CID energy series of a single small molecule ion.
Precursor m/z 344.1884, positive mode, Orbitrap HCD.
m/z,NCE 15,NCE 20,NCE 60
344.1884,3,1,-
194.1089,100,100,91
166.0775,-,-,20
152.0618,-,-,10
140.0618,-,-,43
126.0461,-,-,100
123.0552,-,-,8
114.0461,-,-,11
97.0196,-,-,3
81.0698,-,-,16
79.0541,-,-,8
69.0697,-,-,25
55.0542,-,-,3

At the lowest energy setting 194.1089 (C10H13FN3+) is the base peak; at the highest, 126.0461 (C5H5FN3+) is.
adduct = [M+H]+
formula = C18H22FN5O
smiles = c1c(OCC2CCN(c3ncncc3F)CC2)ncnc1C1CCC1
